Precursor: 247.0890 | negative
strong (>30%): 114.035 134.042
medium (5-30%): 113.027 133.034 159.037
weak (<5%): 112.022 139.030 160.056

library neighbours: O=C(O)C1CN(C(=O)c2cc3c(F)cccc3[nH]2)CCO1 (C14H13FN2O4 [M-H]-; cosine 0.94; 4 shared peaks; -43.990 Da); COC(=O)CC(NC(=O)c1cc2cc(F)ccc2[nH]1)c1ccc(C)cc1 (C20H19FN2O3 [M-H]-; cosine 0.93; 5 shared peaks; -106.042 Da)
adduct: [M-H]-
formula: C13H13FN2O2
groups: amide; benzene ring; indole; aryl fluoride
smiles: c1c(F)ccc2c(C(=O)NC3CCOC3)c[nH]c12
instrument: Bruker timsTOF Pro 2
collision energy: 60 eV
ccs: 156.3
